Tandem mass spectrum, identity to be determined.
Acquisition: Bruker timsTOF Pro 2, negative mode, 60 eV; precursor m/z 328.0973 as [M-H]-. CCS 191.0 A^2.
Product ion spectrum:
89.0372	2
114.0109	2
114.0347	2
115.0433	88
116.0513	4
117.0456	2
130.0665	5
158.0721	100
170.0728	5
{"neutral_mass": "329.1043", "precursor_ion": "C16H15ClN5O-", "formula": "C16H16ClN5O", "smiles": "Cn1cc(Cl)cc1C(=O)NCCc1nc(-c2ccccc2)n[nH]1"}
